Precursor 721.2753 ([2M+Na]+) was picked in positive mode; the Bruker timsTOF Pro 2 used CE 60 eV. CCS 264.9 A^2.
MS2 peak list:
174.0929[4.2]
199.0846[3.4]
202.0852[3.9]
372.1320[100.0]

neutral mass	349.1426
precursor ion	C40H38N6NaO6+
formula	C20H19N3O3
rdbe	13
smiles	c1(C(=O)Nc2ccc3oc(C)nc3c2)ccccc1N(C)C(=O)C1CC1
